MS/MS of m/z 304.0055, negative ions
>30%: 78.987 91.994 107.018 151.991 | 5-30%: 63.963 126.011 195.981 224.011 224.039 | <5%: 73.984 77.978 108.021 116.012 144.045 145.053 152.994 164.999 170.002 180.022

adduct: [M-H]-
neutral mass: 305.0125
formula: C11H12ClNO5S
smiles: CC(C(=O)Nc1cc(Cl)cc(C(=O)O)c1)S(C)(=O)=O
instrument: Bruker timsTOF Pro 2
collision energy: 40 eV
ccs: 165.9
